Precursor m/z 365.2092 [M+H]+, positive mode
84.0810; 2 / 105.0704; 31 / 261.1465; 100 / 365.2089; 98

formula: C20H24N6O
fragments: 261.1465 C12H17N6O+; 105.0704 C8H9+
smiles: CC(c1ccccc1)N1CCC(NC(=O)c2cnc3c(c2)nnn3C)CC1
instrument: Bruker timsTOF Pro 2
collision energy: 20 eV
ccs: 193.8
